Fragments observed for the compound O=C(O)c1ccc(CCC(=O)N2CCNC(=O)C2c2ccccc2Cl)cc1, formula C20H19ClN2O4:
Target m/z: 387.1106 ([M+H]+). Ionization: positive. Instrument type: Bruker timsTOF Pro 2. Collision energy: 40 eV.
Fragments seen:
Dominant: [131.050 [C9H7O+]	220.096 [C12H14NO3+]	140.027 [C7H7ClN+]	99.056 [C4H7N2O+]]
Intermediate: [183.068 [C9H12ClN2+]	103.054 [C8H7+]	77.039 [C6H5+]	150.062	117.034 [C8H5O+]	149.062 [C9H9O2+]	175.087 [C10H11N2O+]	324.080 [C19H15ClNO2+]]
